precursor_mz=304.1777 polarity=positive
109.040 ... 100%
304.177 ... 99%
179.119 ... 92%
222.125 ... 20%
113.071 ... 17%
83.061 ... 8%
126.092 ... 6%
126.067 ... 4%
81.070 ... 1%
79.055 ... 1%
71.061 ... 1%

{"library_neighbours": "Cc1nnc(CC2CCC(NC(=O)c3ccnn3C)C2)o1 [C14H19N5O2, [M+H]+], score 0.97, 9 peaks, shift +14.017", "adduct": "[M+H]+", "candidate_formulas": "C7H23ClFN9O (+2.0 ppm), C15H21N5O2 (+3.0 ppm), C12H25ClF3N3 (+5.0 ppm), C10H22ClN9 (+5.8 ppm); 15 CHNOPSFCl formulas within 10 ppm", "formula": "C15H21N5O2", "rdbe": "8", "groups": "amide; pyrazole", "smiles": "CCc1nnc(CC2CCC(NC(=O)c3ccnn3C)C2)o1", "instrument": "Bruker timsTOF Pro 2", "collision_energy": "20/40/60 eV combined", "ccs": "174.9"}
